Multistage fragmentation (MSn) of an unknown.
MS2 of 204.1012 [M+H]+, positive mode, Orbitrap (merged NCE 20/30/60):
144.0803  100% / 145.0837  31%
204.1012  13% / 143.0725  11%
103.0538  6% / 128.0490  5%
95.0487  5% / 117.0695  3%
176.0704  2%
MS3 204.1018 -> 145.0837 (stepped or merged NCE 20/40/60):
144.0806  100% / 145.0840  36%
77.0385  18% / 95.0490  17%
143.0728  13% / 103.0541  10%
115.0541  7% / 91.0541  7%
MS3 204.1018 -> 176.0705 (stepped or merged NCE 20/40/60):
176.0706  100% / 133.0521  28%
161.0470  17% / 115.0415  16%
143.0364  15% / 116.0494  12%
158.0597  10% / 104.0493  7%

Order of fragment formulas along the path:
C12H14NO2+ -(C2H4)-> C10H10NO2+
- Which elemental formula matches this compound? C12H13NO2
- Which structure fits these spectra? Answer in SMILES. Cn1cc(CCC(=O)O)c2ccccc21
